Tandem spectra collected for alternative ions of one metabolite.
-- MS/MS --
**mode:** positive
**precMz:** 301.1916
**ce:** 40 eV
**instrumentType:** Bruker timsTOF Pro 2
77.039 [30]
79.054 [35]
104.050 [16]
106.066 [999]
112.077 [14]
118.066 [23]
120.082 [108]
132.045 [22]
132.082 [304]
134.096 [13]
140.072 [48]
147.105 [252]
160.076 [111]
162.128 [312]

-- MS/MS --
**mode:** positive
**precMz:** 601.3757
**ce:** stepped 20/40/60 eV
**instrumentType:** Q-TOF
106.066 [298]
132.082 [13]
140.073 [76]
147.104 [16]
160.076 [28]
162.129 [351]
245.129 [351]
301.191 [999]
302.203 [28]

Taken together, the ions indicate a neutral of 300.1843 from 301.1916 as [M+H]+; 300.1842 from 601.3757 as [2M+H]+.
Formula: C18H24N2O2
Fragments: from the [2M+H]+ precursor, 301.191 C18H25N2O2+; 245.129 C14H17N2O2+; 162.129 C11H16N+; 140.073 C7H10NO2+; 106.066 C7H8N+
Smiles: CCC(C)c1ccccc1N1CC(C(=O)NC2CC2)CC1=O
